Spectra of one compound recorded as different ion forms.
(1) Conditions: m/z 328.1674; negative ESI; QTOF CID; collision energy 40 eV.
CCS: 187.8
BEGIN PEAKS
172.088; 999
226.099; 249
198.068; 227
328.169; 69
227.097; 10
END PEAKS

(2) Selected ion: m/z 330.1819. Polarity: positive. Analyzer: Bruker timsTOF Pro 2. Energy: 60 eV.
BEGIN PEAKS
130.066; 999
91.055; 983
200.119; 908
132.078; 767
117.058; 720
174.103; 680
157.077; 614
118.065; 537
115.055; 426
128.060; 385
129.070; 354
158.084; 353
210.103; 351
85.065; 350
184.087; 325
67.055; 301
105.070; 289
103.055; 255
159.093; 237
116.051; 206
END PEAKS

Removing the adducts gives 329.1747 from 328.1674 as [M-H]-, 329.1746 from 330.1819 as [M+H]+.
- Give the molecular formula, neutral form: C18H23N3O3
- Label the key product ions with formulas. from the [M-H]- precursor, 226.099 C13H12N3O-, 198.068 C11H8N3O-, 172.088 C10H10N3-
- Give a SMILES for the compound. Cc1ccccc1-c1cc(NC(=O)C(C)OCC2CCCO2)[nH]n1
